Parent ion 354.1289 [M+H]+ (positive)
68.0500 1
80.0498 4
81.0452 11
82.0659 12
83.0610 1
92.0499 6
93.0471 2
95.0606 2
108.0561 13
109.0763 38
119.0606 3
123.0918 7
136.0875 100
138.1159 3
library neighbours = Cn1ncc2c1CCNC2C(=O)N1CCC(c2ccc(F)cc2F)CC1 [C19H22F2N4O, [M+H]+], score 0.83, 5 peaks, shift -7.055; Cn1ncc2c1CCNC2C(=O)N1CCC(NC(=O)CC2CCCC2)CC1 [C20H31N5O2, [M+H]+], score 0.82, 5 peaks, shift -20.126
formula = C16H20FN3O3S
precursor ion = C16H21FN3O3S+
rdbe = 8
groups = methoxy, sulfonamide, benzene ring, pyridine, aryl fluoride
smiles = O=S(=O)(Nc1ccc(N(CC)CC)nc1)c1ccc(OC)cc1F
name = N-[6-(diethylamino)pyridin-3-yl]-2-fluoro-4-methoxybenzene-1-sulfonamide
instrument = Bruker timsTOF Pro 2
collision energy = 60 eV
ccs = 184.4
